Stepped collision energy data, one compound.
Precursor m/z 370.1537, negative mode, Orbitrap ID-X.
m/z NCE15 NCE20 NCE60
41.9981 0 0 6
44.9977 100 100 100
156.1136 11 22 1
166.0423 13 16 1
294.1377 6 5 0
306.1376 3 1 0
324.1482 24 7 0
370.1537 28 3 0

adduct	[M+HCOO]-
fragments	324.1482 C16H23ClN3O2-; 166.0423 C9H9ClN-; 156.1136 C7H14N3O-
formula	C16H24ClN3O2
smiles	NC1CCCC1CNC(=O)NCC(CO)c1ccc(Cl)cc1
